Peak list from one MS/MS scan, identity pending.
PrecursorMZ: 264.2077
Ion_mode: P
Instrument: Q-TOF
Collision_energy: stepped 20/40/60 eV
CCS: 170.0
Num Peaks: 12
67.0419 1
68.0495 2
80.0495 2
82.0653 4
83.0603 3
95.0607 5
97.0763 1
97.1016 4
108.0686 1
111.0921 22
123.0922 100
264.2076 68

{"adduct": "[M+H]+", "neutral_mass": "263.1998", "formula": "C15H25N3O", "rdbe": "5", "smiles": "CCc1nn(C)cc1CNC(=O)C(C)(C)C1CCC1"}
